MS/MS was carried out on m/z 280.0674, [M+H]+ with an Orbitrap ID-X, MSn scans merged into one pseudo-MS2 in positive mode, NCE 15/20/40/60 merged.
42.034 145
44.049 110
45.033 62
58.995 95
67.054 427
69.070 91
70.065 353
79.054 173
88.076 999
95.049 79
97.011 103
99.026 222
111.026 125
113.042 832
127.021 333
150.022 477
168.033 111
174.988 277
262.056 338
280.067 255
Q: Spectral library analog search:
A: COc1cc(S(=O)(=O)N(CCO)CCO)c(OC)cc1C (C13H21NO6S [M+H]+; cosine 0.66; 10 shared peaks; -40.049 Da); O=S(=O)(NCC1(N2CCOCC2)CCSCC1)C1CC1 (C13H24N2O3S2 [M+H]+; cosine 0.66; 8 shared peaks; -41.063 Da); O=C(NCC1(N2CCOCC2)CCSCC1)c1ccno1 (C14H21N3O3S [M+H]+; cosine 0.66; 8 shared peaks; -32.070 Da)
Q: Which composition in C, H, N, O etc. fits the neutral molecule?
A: C10H17NO4S2
Q: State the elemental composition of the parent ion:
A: C10H18NO4S2+
Q: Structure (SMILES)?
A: Cc1cc(S(=O)(=O)N(CCO)CCO)sc1C
